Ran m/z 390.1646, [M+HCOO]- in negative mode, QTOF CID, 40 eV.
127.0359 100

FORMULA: C19H21F2N3O
FRAGMENTS: 127.0359 C7H5F2-
SMILES: O=C(Cc1ccc(F)c(F)c1)NC1CCN(Cc2cccnc2)CC1
